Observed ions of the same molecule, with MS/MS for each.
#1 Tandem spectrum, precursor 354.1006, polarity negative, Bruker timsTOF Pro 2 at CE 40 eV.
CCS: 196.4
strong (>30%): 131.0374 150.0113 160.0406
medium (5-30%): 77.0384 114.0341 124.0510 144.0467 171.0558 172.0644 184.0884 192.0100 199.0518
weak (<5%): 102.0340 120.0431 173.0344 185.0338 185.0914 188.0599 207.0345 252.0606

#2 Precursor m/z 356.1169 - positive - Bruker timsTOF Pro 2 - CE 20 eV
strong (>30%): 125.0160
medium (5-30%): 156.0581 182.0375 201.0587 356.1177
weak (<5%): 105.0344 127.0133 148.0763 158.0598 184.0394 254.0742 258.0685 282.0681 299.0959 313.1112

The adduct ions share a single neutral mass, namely 355.1079 from 354.1006 as [M-H]-; 355.1096 from 356.1169 as [M+H]+.
Q: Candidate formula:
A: C19H18ClN3O2
Q: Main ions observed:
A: from the [M+H]+ precursor, 182.0375 C9H9ClNO+, 156.0581 C8H11ClN+, 125.0160 C7H6Cl+
Q: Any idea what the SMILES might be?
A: O=C(Nc1c(C)noc1-c1ccccc1)N(C)Cc1cccc(Cl)c1
